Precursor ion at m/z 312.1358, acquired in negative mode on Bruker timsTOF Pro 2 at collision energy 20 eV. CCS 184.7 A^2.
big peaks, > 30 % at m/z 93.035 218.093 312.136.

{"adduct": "[M-H]-", "candidate_formulas": "C17H19N3O3 (+1.4 ppm), C9H24ClN7OS (-6.6 ppm), C15H18F3N3O (+9.2 ppm); 35 CHNOPSFCl formulas within 10 ppm", "formula": "C17H19N3O3", "fragments": "218.093 C11H12N3O2-, 93.035 C6H5O-", "rdbe": "10", "groups": "amide, benzene ring, piperidine", "smiles": "NC(=O)c1c[nH]c(C(=O)N2CCC(Oc3ccccc3)CC2)c1"}
